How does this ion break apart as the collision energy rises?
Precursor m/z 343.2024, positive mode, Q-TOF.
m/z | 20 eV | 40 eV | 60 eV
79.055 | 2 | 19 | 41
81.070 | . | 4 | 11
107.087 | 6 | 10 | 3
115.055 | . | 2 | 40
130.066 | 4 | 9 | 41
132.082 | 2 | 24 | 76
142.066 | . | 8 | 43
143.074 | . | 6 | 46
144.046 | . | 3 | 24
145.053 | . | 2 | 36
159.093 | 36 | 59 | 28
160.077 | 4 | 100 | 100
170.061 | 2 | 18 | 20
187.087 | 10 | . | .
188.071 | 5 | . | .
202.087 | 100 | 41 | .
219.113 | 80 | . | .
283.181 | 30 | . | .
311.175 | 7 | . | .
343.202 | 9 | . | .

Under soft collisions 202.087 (C12H12NO2+) leads; under hard collisions 160.077 (C10H10NO+) leads.
{"adduct": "[M+H]+", "fragments": "283.181 C18H23N2O+; 219.113 C12H15N2O2+; 202.087 C12H12NO2+; 187.087 C11H11N2O+; 170.061 C11H8NO+; 160.077 C10H10NO+; 159.093 C10H11N2+; 143.074 C10H9N+", "formula": "C20H26N2O3", "smiles": "COC(=O)C(Cc1c[nH]c2ccccc12)NC(=O)CCC1CCCC1"}
